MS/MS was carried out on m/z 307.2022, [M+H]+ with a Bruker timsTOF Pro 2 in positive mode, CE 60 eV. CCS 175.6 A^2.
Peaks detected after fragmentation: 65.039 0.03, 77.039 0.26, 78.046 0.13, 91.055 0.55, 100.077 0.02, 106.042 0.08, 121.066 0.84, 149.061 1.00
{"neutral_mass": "306.1943", "precursor_ion": "C17H27N2O3+", "fragments": "149.061 C9H9O2+; 121.066 C8H9O+; 106.042 C7H6O+; 91.055 C7H7+; 78.046 C6H6+; 77.039 C6H5+; 65.039 C5H5+", "diagnostic_ions": "100.077 = methylene-morpholinium; 77.039 = phenyl", "formula": "C17H26N2O3", "rdbe": "6", "groups": "amide; methoxy; tertiary amine; benzene ring; morpholine", "smiles": "COc1ccc(C(=O)NC(C)CCN2CCOCC2)c(C)c1"}
